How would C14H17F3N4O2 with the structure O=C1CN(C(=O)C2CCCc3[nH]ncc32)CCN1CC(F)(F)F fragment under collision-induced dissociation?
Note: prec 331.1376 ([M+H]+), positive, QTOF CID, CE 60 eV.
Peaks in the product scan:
ProductMz         RelativeIntensity
-----------------------------------
67.054            3
77.039            11
80.050            7
81.045            8
81.057            6
93.045            6
93.058            3
94.065            36
104.050           7
106.051           5
119.060           2
121.076           100
126.053           4
Collision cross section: 172.9
